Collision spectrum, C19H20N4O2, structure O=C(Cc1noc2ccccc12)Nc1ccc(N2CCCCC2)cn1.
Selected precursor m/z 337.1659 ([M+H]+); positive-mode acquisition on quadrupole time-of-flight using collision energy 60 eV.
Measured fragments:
n,mass/charge,RA
1,95.0608,40
2,96.0683,24
3,104.0499,10
4,106.0655,10
5,121.0402,10
6,122.0477,12
7,133.0765,23
8,134.0971,12
9,161.1078,100
10,176.1189,60
11,178.1343,15
12,204.1139,29
